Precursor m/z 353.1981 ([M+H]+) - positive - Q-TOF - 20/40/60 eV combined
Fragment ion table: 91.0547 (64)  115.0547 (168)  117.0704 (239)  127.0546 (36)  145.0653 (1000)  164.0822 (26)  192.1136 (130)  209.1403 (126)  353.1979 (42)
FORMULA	C20H24N4O2
SMILES	CC(NC1CCCN(c2nccn(C)c2=O)C1)c1cc2ccccc2o1
